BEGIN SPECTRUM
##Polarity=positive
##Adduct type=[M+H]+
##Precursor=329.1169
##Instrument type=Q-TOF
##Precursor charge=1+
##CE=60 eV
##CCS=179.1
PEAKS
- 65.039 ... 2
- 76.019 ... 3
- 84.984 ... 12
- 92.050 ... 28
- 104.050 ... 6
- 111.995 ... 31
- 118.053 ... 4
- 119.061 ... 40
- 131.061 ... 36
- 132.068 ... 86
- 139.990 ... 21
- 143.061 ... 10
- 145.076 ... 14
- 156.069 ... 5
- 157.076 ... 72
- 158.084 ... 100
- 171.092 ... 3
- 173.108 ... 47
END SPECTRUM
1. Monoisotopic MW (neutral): 328.1091
2. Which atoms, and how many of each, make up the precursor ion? C17H18ClN4O+
3. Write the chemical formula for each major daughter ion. 173.108 C11H13N2+, 158.084 C10H10N2+, 157.076 C10H9N2+, 132.068 C8H8N2+, 119.061 C7H7N2+
4. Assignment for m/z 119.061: C7H7N2+
5. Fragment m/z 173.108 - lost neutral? C6H5ClN2O
6. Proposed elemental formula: C17H17ClN4O
7. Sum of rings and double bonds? 11
8. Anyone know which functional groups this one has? amide; benzene ring; pyridine; imidazole; aryl chloride
9. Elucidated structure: CC(C)C(NC(=O)c1ccncc1Cl)c1nc2ccccc2[nH]1
